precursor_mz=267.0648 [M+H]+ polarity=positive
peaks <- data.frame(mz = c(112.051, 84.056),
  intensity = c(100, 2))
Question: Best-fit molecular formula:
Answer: C11H11ClN4O2
Question: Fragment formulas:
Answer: 112.051 C4H6N3O+
Question: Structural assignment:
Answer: c1cc(Cl)cc(NC(=O)Cn2cnn(C)c2=O)c1
Question: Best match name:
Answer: N-(3-chlorophenyl)-2-(1-methyl-5-oxo-4,5-dihydro-1H-1,2,4-triazol-4-yl)acetamide
Question: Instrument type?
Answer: Bruker timsTOF Pro 2
Question: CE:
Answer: 40 eV
Question: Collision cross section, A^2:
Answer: 157.6
